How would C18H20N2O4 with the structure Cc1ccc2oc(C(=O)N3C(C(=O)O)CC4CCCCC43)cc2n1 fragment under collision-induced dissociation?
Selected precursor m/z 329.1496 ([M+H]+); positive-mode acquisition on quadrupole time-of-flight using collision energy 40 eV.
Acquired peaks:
short (up to 5%)	79.0547 [C6H7+],81.0703 [C6H9+],160.0406 [C9H6NO2+],175.0872 [C10H11N2O+],177.0667 [C9H9N2O2+],189.0669 [C10H9N2O2+],301.1558 [C17H21N2O3+]
medium (5 to 30%)	106.0659 [C7H8N+],178.0504,285.1603 [C17H21N2O2+],329.1500 [C18H21N2O4+]
tall (over 30%)	124.1129 [C8H14N+],134.0609 [C8H8NO+],162.0557 [C9H8NO2+]
